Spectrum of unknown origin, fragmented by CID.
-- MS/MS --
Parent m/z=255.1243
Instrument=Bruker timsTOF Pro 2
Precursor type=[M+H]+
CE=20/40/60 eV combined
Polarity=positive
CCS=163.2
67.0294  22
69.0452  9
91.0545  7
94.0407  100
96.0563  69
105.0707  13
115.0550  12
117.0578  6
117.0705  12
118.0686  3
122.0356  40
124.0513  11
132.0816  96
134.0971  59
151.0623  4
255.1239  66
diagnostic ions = 91.0545 = benzyl/tropylium
formula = C14H14N4O
groups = amide, aniline nitrogen, benzene ring
smiles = c1(N)nccnc1C(=O)N1CCc2ccccc2C1
name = 3-(1,2,3,4-tetrahydroisoquinoline-2-carbonyl)pyrazin-2-amine
